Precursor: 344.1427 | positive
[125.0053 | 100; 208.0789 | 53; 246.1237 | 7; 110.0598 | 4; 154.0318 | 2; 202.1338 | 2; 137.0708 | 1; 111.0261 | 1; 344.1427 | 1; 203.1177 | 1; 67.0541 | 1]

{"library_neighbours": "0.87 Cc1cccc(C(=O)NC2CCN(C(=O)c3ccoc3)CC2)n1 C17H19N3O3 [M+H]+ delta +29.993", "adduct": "[M+H]+", "formula": "C18H21N3O2S", "precursor_ion": "C18H22N3O2S+", "fragments": "246.1237 C13H16N3O2+; 208.0789 C11H14NOS+; 125.0053 C6H5OS+", "name": "3-cyclopropyl-6-{[1-(4-methylthiophene-2-carbonyl)pyrrolidin-3-yl]methoxy}pyridazine", "smiles": "Cc1csc(C(=O)N2CCC(COc3ccc(C4CC4)nn3)C2)c1", "instrument": "Orbitrap ID-X", "collision_energy": "NCE 30"}
